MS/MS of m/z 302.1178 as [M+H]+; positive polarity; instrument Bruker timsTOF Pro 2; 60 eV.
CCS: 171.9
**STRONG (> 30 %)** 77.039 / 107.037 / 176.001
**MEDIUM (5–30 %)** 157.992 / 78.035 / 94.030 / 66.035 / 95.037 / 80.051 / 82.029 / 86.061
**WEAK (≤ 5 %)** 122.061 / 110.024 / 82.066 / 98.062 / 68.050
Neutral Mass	301.1096
Precursor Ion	C12H20N3O4S+
Formula	C12H19N3O4S
Rdbe	5
Smiles	CCOc1ccc(S(=O)(=O)N2CCOC(CN)C2)cn1
Name	1-{4-[(6-ethoxypyridin-3-yl)sulfonyl]morpholin-2-yl}methanamine
